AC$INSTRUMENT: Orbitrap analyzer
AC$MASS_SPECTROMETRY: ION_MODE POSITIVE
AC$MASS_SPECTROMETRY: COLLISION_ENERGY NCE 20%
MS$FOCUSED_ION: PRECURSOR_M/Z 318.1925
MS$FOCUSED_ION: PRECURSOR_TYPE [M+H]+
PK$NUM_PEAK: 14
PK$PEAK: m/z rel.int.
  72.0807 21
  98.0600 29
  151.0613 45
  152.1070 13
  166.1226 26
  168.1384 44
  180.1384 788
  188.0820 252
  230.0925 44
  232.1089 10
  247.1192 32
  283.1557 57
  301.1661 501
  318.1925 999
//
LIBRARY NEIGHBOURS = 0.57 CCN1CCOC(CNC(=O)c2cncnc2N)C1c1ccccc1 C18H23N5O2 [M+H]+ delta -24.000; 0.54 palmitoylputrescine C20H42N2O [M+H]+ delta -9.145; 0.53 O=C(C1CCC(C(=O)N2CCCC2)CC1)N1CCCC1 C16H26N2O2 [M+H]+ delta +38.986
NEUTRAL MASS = 317.1852
FORMULA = C16H23N5O2
FRAGMENTS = 301.1661 C16H21N4O2+, 283.1557 C16H19N4O+, 188.0820 C10H10N3O+, 180.1384 C11H18NO+, 151.0613 C6H7N4O+
GROUPS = amide; piperidine; pyrrolidine
SMILES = NC(=O)c1nccnc1N1CCC(CC(=O)N2CCCC2)CC1
